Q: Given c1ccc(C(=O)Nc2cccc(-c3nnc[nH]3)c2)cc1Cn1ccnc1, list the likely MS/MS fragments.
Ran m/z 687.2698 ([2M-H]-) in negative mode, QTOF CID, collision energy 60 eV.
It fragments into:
Peak m/z  norm. int. (%)  label
185.047  22.9  C9H5N4O-
315.125  2.0
343.132  100.0  C19H15N6O-
Ion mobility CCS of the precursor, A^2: 259.4
